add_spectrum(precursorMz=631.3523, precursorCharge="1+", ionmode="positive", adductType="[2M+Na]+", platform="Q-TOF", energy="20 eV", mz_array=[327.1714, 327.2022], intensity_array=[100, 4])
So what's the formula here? C14H28N2O3S
